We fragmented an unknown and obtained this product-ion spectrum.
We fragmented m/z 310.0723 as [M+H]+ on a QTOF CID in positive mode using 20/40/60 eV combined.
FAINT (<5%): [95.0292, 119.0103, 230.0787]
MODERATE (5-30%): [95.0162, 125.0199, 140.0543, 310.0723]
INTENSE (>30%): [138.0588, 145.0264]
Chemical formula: C12H14F3NO3S
Give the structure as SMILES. CN(CCS(C)(=O)=O)C(=O)Cc1cc(F)c(F)cc1F
